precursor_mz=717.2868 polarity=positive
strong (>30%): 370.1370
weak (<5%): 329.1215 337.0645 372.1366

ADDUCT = [2M+Na]+
FORMULA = C17H21N3O5
PRECURSOR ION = C34H42N6NaO10+
FRAGMENTS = 370.1370 C17H21N3NaO5+
RDBE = 9
INSTRUMENT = Bruker timsTOF Pro 2
COLLISION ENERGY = 40 eV
CCS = 244.2
